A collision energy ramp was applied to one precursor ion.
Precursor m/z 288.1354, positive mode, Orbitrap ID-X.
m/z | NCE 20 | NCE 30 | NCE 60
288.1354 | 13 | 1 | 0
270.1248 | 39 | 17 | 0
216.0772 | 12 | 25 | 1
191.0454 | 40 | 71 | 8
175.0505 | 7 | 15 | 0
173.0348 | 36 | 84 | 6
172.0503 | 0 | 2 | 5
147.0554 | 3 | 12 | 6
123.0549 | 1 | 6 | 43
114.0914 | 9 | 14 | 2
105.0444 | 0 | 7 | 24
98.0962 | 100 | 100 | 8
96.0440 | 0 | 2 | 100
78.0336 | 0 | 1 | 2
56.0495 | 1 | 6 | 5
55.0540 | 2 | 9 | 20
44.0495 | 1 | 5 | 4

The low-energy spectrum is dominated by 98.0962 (C6H12N+), the high-energy spectrum by 96.0440 (C5H6NO+).
1. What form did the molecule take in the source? [M+H]+
2. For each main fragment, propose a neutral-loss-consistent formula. 270.1248 C15H16N3O2+; 216.0772 C11H10N3O2+; 175.0505 C9H7N2O2+; 173.0348 C9H5N2O2+; 147.0554 C8H7N2O+; 114.0914 C6H12NO+; 98.0962 C6H12N+; 96.0440 C5H6NO+
3. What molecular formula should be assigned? C15H17N3O3
4. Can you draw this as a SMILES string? C(=O)(c1cnc2ccccn2c1=O)N(CCO)C1CCC1
